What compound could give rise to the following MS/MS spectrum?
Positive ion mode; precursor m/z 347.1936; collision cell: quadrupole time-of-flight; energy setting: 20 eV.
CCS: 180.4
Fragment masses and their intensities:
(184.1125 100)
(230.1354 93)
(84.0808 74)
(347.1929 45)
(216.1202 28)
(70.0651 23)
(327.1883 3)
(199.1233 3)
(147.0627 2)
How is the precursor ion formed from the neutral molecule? [M+H]+. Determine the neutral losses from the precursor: FH (hydrogen fluoride) to 327.1883. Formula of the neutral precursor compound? C20H24F2N2O. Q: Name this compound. 2-[1-(3,3-difluorocyclohexanecarbonyl)piperidin-2-yl]-1H-indole. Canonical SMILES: O=C(C1CCCC(F)(F)C1)N1CCCCC1c1cc2ccccc2[nH]1.
